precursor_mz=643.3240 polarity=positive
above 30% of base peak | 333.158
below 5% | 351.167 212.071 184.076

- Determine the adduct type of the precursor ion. [2M+Na]+
- Monoisotopic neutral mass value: 310.1681
- Which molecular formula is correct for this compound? C19H22N2O2
- Anyone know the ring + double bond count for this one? 10
- Can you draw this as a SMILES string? CCc1ccnc(C(=O)N2CCCc3c(C)ccc(OC)c32)c1
- Which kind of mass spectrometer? Bruker timsTOF Pro 2
- Which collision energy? 60 eV
- CCS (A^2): 259.4
